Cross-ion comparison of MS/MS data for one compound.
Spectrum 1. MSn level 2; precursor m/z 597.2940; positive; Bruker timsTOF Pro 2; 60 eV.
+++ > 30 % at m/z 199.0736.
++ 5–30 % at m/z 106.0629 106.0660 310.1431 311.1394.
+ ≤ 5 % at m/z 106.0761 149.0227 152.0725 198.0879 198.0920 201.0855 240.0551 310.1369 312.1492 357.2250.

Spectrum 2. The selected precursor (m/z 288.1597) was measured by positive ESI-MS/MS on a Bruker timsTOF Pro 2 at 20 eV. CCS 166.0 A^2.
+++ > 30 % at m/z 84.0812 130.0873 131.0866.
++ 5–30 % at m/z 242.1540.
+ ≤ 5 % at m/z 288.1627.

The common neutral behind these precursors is 287.1524 from 597.2940 as [2M+Na]+, 287.1524 from 288.1597 as [M+H]+.
Formula: C17H21NO3
Fragments: from the [M+H]+ precursor, 242.1540 C16H20NO+; 131.0866 C10H11+; 130.0873 C6H12NO2+; 84.0812 C5H10N+
Smiles: O=C(Cc1cccc(C2CC2)c1)NC1(C(=O)O)CCCC1
